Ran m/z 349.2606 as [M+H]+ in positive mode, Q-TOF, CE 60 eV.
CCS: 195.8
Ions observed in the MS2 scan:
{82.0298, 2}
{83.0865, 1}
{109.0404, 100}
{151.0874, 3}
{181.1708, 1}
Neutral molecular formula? C19H32N4O2
Compound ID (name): N-(3-{[3-methyl-1-(propan-2-yl)-1H-pyrazol-4-yl]formamido}butan-2-yl)cyclohexanecarboxamide
2D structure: Cc1nn(C(C)C)cc1C(=O)NC(C)C(C)NC(=O)C1CCCCC1
